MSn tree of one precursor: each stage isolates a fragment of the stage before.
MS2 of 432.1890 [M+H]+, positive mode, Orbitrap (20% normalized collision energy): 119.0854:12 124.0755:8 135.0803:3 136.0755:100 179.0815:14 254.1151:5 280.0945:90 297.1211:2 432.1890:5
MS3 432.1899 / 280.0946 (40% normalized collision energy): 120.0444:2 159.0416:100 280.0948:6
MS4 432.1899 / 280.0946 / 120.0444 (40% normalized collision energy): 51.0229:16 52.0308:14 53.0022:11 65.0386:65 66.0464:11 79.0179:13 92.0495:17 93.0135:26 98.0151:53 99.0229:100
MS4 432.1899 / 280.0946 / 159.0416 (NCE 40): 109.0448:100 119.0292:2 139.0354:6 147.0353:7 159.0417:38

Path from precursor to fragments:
C23H25F3N3O2+, minus C8H12N2O gives C15H13F3NO+, minus C8H7F3 gives C7H6NO+
C23H25F3N3O2+, minus C8H12N2O gives C15H13F3NO+, minus C7H7NO gives C8H6F3+
Formula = C23H24F3N3O2
Name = DM-01
Smiles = Cc1cc(C)c(CNC(=O)c2c(C)cn(Cc3ccc(C(F)(F)F)cc3)c2C)c(=O)[nH]1
